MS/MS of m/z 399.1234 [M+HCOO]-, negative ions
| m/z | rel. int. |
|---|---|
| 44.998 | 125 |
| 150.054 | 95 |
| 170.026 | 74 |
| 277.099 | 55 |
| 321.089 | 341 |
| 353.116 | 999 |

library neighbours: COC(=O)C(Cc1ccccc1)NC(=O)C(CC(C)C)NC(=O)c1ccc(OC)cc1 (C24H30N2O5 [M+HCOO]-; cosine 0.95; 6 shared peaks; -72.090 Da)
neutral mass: 354.1249
candidate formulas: C16H19F5O3 (-0.7 ppm), C16H22N2O5S (+0.7 ppm), C19H27ClS2 (+2.6 ppm); 46 CHNOPSFCl formulas within 5 ppm
formula: C16H22N2O5S
fragments: 353.116 C16H21N2O5S-; 44.998 CHO2-
smiles: c1(OC)ccc(C(=O)NCC(=O)NC(CCSC)C(=O)OC)cc1
name: methyl N-((4-methoxyphenyl)carbonyl)glycylmethioninate
instrument: Orbitrap ID-X
collision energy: NCE 15
